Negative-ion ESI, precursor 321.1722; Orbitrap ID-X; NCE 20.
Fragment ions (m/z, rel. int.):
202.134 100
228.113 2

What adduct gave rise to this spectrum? [M-H]-. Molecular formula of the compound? C19H22N4O. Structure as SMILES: CCC(C)C(NC(=O)Nc1ccccc1)c1nc2ccccc2[nH]1.
